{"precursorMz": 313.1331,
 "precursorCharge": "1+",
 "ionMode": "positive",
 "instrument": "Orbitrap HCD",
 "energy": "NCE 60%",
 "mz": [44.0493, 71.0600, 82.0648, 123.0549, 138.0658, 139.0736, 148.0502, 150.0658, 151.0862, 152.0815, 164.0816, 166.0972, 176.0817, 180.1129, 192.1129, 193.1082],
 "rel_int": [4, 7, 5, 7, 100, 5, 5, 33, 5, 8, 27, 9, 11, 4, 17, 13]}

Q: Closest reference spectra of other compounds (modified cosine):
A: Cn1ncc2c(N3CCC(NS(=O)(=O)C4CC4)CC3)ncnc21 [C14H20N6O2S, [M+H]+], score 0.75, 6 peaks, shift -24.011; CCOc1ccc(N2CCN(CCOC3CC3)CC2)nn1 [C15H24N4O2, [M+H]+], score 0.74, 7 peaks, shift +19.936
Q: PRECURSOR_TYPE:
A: [M+H]+
Q: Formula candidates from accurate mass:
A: C13H20N4O3S (+0.7 ppm), C11H22F2N4S2 (+1.4 ppm), C11H22FN2O5P (+2.5 ppm), C10H18F2N4O5 (+4.2 ppm); 20 CHNOPSFCl formulas within 5 ppm
Q: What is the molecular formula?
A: C13H20N4O3S
Q: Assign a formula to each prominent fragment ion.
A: 164.0816 C8H10N3O+; 150.0658 C7H8N3O+; 138.0658 C6H8N3O+
Q: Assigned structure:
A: COc1cc(N2CCC(NS(=O)(=O)C3CC3)CC2)ncn1
Q: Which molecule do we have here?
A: N-[1-(6-methoxypyrimidin-4-yl)piperidin-4-yl]cyclopropanesulfonamide
